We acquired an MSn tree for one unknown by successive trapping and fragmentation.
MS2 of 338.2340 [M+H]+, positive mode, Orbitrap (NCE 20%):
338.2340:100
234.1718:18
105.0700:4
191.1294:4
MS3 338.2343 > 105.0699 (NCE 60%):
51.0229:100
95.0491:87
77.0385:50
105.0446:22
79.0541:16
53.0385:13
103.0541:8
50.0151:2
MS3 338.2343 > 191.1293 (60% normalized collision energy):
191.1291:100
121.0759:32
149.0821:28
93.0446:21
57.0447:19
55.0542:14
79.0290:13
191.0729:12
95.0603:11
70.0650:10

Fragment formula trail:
C20H28N5+ -(C12H19N5)-> C8H9+
C20H28N5+ -(C10H13N)-> C10H15N4+
Question: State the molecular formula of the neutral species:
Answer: C20H27N5
Question: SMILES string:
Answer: n1cnc(N2CCCC2)cc1N1CCN(C(C)c2ccccc2)CC1
